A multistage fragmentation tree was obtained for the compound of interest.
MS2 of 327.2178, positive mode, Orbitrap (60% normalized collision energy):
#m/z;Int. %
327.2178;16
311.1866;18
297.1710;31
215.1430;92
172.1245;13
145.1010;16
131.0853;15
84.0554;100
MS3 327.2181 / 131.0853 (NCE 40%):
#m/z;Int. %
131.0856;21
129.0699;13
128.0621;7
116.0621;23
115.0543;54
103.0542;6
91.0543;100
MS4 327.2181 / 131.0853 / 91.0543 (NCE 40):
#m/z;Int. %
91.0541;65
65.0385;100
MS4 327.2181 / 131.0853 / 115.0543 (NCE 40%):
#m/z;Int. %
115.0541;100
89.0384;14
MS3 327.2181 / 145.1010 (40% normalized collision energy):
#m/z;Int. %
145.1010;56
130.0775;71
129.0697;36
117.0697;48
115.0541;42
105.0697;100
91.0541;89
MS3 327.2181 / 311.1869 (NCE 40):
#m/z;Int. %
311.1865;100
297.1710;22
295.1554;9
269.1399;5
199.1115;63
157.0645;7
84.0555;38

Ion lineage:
C19H27N4O+, minus C9H16N4O gives C10H11+, minus C3H4 gives C7H7+
C19H27N4O+, minus C9H16N4O gives C10H11+, minus CH4 gives C9H7+
C19H27N4O+, minus C8H14N4O gives C11H13+
C19H27N4O+, minus CH4 gives C18H23N4O+
1. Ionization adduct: [M+H]+
2. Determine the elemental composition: C19H26N4O
3. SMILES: Cn1nncc1CNC(=O)c1ccc2c(c1)C(C)(C)CCC2(C)C
